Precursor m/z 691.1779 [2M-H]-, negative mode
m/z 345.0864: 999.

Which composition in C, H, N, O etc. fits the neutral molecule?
C18H13F3N2O2
Instrument:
Bruker timsTOF Pro 2
Which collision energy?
20 eV
CCS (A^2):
248.6
